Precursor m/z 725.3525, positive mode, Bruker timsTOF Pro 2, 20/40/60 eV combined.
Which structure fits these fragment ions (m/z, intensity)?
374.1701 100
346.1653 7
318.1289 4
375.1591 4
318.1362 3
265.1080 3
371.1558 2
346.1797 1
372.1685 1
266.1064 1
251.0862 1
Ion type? [2M+Na]+. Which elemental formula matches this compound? C18H21N7O. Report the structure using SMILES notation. Cc1nc2c(C(=O)N3CCCC3Cn3cc(C4CC4)nn3)ccnc2[nH]1.
